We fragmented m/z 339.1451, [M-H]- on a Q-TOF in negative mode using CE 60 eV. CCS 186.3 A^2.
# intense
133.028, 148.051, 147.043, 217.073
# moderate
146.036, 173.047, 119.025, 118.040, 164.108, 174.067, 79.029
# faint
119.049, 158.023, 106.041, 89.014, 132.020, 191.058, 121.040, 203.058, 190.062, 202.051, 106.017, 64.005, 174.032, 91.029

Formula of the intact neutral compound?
C18H20N4O3
SMILES:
CC(CCc1ccc(O)cc1)NC(=O)c1cnc2c(cnn2C)c1O
